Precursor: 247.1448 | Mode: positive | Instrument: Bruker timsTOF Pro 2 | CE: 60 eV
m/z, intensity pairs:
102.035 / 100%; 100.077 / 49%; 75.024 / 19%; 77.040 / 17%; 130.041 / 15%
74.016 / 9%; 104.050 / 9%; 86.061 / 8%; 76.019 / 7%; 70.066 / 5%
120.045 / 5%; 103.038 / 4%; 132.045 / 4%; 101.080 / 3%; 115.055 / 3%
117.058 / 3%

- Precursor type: [M+H]+
- How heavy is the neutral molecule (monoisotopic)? 246.1368
- Which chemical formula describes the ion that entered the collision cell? C14H19N2O2+
- Main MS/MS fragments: 130.041 C9H6O+, 102.035 C7H4N+, 100.077 C5H10NO+, 77.040 C6H5+, 75.024 C6H3+
- What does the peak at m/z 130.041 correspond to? C9H6O+
- Telltale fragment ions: 100.077 = methylene-morpholinium; 77.040 = phenyl
- Neutral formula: C14H18N2O2
- Compute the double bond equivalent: 7
- Compound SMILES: C(CCOc1ccc(C#N)cc1)N1CCOCC1
